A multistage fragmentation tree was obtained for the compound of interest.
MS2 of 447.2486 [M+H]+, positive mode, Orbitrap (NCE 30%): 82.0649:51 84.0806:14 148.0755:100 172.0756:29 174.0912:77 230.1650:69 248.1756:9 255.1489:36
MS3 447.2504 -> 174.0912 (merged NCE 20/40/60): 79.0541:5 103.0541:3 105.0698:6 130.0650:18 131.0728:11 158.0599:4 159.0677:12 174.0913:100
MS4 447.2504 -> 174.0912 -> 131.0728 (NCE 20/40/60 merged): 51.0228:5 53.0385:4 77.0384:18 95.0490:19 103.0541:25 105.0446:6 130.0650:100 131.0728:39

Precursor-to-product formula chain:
C25H31N6O2+ -(C14H19N5O)-> C11H12NO+ -(C2H3O)-> C9H9N+
FORMULA	C25H30N6O2
SMILES	Cc1ccc(-n2cc(C(=O)N3CCC(NC(=O)c4cccc(N(C)C)c4)CC3)nn2)cc1C
